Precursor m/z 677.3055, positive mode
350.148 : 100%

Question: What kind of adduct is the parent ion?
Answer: [2M+Na]+
Question: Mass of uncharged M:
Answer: 327.1583
Question: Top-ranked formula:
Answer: C18H21N3O3
Question: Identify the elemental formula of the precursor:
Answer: C36H42N6NaO6+
Question: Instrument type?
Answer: Bruker timsTOF Pro 2
Question: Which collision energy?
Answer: stepped 20/40/60 eV
Question: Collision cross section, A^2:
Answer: 256.8
